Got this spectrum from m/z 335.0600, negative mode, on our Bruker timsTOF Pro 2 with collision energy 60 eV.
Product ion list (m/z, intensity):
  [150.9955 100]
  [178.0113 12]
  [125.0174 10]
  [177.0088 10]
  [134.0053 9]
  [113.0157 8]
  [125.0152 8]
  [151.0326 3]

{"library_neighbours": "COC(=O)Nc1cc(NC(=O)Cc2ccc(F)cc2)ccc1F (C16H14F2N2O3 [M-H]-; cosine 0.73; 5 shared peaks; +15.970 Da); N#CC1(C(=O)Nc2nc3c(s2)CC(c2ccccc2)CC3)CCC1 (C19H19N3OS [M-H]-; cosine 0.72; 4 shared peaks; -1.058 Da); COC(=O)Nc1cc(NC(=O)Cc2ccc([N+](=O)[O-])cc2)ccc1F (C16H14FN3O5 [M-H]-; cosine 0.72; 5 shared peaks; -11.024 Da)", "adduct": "[M-H]-", "formula": "C16H14ClFN2O3", "fragments": "150.9955 C8H4ClO-, 134.0053 C7HFNO-", "smiles": "COC(=O)Nc1cc(NC(=O)Cc2ccc(Cl)cc2)ccc1F"}
